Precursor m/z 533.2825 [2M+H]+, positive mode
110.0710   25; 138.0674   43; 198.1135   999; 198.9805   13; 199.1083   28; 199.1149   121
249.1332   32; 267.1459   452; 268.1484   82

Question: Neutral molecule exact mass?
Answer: 266.1379
Question: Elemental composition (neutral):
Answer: C12H18N4O3
Question: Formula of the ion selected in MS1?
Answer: C24H37N8O6+
Question: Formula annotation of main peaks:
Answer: 267.1459 C12H19N4O3+; 198.1135 C10H16NO3+; 138.0674 C6H8N3O+
Question: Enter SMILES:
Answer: O=C(O)C1CCCCN1C(=O)CCCn1cncn1
Question: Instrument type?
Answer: Bruker timsTOF Pro 2
Question: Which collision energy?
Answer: 20/40/60 eV combined
Question: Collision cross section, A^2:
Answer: 216.9
